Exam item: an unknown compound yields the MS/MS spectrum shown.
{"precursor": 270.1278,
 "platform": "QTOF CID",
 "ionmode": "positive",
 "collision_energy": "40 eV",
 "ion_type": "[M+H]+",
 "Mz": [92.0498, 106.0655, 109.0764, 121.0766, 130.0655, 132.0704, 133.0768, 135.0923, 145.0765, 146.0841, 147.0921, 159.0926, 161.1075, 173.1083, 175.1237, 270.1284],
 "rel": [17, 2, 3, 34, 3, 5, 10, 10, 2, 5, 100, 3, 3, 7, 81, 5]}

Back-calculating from [M+H]+, 270.1278 - 1.0073 yields a neutral mass of 269.1205 Da.
Even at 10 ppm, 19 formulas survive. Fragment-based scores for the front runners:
C10H13F2N7 +1.8 ppm, 100%
C12H19N3O2S +2.7 ppm, 100%
C13H20NO3P +9.1 ppm, 100%
Coverage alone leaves C12H19N3O2S and C10H13F2N7 tied. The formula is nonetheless C12H19N3O2S (+2.7 ppm, RDBE 5).
Candidate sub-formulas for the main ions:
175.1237 C11H15N2+, loss of CH5NO2S
147.0921 C9H11N2+, loss of C3H9NO2S
133.0768 C8H9N2+, loss of C4H11NO2S
121.0766 C7H9N2+, loss of C5H11NO2S
92.0498 C6H6N+, loss of C6H14N2O2S
Final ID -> Cc1cccc(N2CCCC(NS(C)(=O)=O)C2)n1 | C12H19N3O2S
